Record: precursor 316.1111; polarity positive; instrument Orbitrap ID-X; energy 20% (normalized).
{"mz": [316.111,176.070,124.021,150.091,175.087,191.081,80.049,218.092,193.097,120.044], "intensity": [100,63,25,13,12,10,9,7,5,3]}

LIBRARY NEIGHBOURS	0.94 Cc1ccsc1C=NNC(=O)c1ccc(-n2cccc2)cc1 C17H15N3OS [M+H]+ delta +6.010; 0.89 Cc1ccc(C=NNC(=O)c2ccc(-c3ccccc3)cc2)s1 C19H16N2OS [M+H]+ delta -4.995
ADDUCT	[M+H]+
FORMULA	C16H17N3O2S
FRAGMENTS	218.092 C11H12N3O2+; 193.097 C10H13N2O2+; 191.081 C10H11N2O2+; 176.070 C10H10NO2+; 175.087 C10H11N2O+; 150.091 C9H12NO+; 124.021 C6H6NS+; 120.044 C7H6NO+
NAME	N-[4-({2-[(3-methyl-2-thienyl)methylene]hydrazino}carbonyl)phenyl]propanamide
SMILES	CCC(=O)Nc1ccc(C(=O)NN=Cc2sccc2C)cc1
